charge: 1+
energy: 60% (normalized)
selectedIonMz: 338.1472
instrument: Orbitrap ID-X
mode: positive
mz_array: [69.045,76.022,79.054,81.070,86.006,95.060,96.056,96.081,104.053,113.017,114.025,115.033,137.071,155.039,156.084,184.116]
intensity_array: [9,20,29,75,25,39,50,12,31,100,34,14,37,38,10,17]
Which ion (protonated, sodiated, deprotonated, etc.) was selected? [M+H]+. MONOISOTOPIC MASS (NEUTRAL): 337.1395. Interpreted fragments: 184.116 C10H18NS+; 155.039 C5H7N4S+; 104.053 C4H10NS+; 96.081 C6H10N+; 86.006 C3H4NS+; 81.070 C6H9+; 79.054 C6H7+; 76.022 C2H6NS+. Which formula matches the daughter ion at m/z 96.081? C6H10N+. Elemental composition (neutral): C15H23N5S2. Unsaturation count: 7. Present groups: tertiary amine; aniline nitrogen; thioether; imidazole. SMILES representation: Cc1cn2nc(NCC3(N4CCSCC4)CCCC3)sc2n1.
